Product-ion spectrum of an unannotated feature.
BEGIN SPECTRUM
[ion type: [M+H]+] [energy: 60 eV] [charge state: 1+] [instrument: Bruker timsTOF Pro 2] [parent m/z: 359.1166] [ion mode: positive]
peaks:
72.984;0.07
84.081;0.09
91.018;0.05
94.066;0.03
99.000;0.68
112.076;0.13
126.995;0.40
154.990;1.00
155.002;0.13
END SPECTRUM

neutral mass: 358.1084
formula: C19H19ClN2O3
rdbe: 11
groups: amide; phenol; benzene ring; piperidine; aryl chloride
name: 1-(3-chloro-4-hydroxybenzoyl)-N-phenylpiperidine-4-carboxamide
smiles: O=C(Nc1ccccc1)C1CCN(C(=O)c2ccc(O)c(Cl)c2)CC1
